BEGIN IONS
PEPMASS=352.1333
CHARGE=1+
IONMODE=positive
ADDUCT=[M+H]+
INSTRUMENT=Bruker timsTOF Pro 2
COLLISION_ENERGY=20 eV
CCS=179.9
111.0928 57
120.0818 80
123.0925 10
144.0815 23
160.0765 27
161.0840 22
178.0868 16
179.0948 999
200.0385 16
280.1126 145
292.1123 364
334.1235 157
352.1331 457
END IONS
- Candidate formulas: C9H18F5N7S (-1.2 ppm), C16H21N3O4S (+2.1 ppm), C15H26ClNO4S (-3.1 ppm), C20H13N7 (+7.9 ppm); 75 CHNOPSFCl formulas within 10 ppm
- Proposed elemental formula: C16H21N3O4S
- Structure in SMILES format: Cc1ccc(N(CCC(=O)O)S(=O)(=O)c2cn(C(C)C)cn2)cc1
